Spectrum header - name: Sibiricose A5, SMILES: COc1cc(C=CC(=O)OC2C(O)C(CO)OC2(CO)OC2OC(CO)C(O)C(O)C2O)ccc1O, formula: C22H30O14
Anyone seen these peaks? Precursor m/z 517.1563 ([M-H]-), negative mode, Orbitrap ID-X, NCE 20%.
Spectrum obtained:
mz,intensity,formula
175.0391,999,C10H7O3-
193.0495,165,C10H9O4-
341.1074,58,C12H21O11-
517.1553,172,C22H29O14-
